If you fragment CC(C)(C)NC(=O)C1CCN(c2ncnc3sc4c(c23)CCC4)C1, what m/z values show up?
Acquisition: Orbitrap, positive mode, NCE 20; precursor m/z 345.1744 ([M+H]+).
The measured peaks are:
abundant, >30%: [345.174 [C18H25N4OS+]]
less abundant, 5-30%: [148.075]
low abundance, <5%: [272.085 [C14H14N3OS+]]
